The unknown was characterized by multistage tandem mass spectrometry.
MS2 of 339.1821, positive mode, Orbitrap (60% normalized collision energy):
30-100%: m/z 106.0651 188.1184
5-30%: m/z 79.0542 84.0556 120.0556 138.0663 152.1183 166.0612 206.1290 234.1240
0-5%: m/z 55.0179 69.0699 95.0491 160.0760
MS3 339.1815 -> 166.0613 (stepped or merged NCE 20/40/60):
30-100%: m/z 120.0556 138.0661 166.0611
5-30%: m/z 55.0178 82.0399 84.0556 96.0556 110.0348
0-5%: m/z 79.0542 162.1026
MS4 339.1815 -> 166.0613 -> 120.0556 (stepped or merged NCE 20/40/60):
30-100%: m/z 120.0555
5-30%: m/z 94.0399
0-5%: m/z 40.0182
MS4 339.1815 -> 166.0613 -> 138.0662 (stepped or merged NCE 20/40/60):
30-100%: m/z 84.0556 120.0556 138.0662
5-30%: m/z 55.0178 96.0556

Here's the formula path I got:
C19H23N4O2+ -(C12H15N)-> C7H8N3O2+ -(CH2O2)-> C6H6N3+
C19H23N4O2+ -(C12H15N)-> C7H8N3O2+ -(CO)-> C6H8N3O+
adduct: [M+H]+
formula: C19H22N4O2
smiles: O=C(Nc1cc(C2CCCC2)[nH]n1)C1CC(=O)N(c2ccccc2)C1
